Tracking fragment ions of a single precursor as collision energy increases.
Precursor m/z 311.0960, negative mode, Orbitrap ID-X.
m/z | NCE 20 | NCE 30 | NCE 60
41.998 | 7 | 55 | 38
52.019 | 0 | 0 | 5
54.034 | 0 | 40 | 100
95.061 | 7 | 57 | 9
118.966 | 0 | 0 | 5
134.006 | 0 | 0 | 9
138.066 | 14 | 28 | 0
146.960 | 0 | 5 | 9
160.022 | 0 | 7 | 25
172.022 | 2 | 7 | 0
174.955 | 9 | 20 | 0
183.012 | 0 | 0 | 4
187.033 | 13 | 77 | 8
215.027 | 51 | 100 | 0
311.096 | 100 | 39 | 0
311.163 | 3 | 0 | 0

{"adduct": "[M-H]-", "fragments": "215.027 C11H7N2OS-; 187.033 C10H7N2S-; 160.022 C9H6NS-; 138.066 C6H8N3O-; 95.061 C5H7N2-; 41.998 CNO-", "formula": "C16H16N4OS", "smiles": "s1ccc(-c2ncccc2CNC(=O)c2cc(C)nn2C)c1"}
